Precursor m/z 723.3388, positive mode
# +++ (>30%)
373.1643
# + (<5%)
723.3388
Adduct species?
[2M+Na]+
Based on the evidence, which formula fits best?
C20H22N4O2
What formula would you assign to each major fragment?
373.1643 C20H22N4NaO2+
Instrument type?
Bruker timsTOF Pro 2
Energy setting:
20 eV
CCS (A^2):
279.4
